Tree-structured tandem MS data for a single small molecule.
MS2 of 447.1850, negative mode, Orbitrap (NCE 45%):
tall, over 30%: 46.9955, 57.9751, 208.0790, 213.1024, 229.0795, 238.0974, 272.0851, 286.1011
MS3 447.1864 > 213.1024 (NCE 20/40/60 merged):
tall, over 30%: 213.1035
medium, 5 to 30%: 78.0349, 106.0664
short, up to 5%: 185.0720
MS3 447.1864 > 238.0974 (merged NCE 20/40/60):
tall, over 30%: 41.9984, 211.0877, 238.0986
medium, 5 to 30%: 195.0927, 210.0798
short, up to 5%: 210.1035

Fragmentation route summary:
C25H27N4O2S- -(C11H15NOS)-> C14H12N3O-
{"adduct": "[M-H]-", "formula": "C25H28N4O2S", "smiles": "Cc1cc(C)c(NC(=O)CSc2nc(=O)n(Cc3ccncc3)c3c2CCCC3)c(C)c1"}
